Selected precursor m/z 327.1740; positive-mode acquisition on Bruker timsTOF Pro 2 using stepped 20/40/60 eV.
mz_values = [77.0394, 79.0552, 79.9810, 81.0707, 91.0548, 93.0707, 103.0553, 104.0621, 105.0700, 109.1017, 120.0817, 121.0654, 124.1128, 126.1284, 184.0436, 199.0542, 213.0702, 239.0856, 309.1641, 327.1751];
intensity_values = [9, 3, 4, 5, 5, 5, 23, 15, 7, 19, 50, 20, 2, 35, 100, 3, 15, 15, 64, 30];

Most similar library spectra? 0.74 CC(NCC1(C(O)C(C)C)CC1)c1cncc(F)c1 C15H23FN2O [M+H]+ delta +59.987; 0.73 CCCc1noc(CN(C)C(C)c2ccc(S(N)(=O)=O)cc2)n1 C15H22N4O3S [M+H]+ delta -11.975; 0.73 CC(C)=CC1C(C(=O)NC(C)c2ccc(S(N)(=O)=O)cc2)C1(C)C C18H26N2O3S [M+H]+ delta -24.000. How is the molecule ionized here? [M+H]+. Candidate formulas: C16H26N2O3S (+0.9 ppm), C12H25F2N4O2P (-4.9 ppm), C12H28ClN4O2P (+8.8 ppm); 37 CHNOPSFCl formulas within 10 ppm. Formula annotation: C16H26N2O3S. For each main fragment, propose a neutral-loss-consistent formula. 309.1641 C16H25N2O2S+, 184.0436 C8H10NO2S+, 126.1284 C8H16N+, 120.0817 C8H10N+, 103.0553 C8H7+. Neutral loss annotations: H2O (water) to 309.1641. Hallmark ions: 91.0548 = benzyl/tropylium; 77.0394 = phenyl. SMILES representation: CC(NCC1(C(O)C(C)C)CC1)c1ccc(S(N)(=O)=O)cc1. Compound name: 4-[1-({[1-(1-hydroxy-2-methylpropyl)cyclopropyl]methyl}amino)ethyl]benzene-1-sulfonamide.
